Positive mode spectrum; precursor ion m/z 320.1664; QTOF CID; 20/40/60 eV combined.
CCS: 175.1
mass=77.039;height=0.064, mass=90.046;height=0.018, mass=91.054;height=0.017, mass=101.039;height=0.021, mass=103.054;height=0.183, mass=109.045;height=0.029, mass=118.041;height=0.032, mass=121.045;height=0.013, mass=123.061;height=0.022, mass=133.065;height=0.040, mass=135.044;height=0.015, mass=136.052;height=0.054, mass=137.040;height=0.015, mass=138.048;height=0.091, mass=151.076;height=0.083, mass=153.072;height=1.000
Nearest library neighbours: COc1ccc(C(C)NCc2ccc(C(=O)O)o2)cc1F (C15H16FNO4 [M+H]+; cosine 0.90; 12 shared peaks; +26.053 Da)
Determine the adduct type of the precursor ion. [M+H]+
What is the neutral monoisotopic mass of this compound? 319.1584
Which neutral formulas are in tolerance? C11H22FN7OS (+0.2 ppm), C9H24F2N5O3P (+2.0 ppm), C18H22FNO3 (+2.4 ppm); 26 CHNOPSFCl formulas within 10 ppm
Molecular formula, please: C18H22FNO3
Neutral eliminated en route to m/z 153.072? C9H13NO2
Any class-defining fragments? 109.045 = fluorobenzyl; 77.039 = phenyl
Which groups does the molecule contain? methoxy; secondary amine; benzene ring; aryl fluoride
Proposed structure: C(C)(NCc1cccc(OC)c1OC)c1ccc(OC)cc1F
